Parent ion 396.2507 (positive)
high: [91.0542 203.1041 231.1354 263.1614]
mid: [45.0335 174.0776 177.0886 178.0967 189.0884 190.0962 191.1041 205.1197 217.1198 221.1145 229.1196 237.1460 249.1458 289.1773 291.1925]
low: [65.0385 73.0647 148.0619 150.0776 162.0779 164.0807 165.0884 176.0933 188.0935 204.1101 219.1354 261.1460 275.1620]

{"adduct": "[M+H]+", "neutral_mass": "395.2434", "formula": "C21H29N7O", "diagnostic_ions": "91.0542 = benzyl/tropylium", "groups": "methoxy, tertiary amine, benzene ring, piperazine, pyrazole, pyrimidine", "smiles": "COCCCNc1nc(N2CCN(Cc3ccccc3)CC2)nc2c1cnn2C", "instrument": "Orbitrap ID-X", "collision_energy": "NCE 60%"}
